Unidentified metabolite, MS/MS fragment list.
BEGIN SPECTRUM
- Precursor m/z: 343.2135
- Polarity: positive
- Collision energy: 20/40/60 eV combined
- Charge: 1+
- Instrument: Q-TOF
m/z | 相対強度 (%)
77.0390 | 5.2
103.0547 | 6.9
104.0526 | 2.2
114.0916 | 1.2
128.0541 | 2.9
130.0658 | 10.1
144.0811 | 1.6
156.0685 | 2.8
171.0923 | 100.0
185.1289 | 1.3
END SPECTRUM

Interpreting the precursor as [M+H]+ gives M = 343.2135 - 1.0073, i.e. 342.2062 Da.
Accurate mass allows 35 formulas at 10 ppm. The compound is C19H26N4O2 (+1.9 ppm, 9 rings plus double bonds).
Top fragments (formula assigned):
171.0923 C11H11N2+, loss of C8H16N2O2
77.0390 C6H5+, loss of C13H22N4O2; phenyl
Structure: N1(Cc2cn(-c3ccccc3)nc2C)CCCC1(COC)C(=O)NC (C19H26N4O2).
